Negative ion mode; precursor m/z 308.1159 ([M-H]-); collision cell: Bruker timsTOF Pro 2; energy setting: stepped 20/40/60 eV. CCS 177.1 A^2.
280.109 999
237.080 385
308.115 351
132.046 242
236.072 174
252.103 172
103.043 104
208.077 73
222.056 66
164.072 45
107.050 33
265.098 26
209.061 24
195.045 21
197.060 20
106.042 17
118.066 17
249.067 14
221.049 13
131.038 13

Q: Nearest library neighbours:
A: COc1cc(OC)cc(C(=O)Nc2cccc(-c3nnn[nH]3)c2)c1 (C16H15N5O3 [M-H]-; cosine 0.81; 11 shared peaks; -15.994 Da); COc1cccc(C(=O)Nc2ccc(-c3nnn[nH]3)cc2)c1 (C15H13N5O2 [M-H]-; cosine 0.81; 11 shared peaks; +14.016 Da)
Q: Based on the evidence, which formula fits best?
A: C16H15N5O2
Q: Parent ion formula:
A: C16H14N5O2-
Q: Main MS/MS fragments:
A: 208.077 C14H10NO-; 132.046 C8H6NO-; 103.043 C7H5N-
Q: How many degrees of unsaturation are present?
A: 12
Q: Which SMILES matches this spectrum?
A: c1(C)cc(OC)ccc1C(=O)Nc1cccc(-c2nnn[nH]2)c1
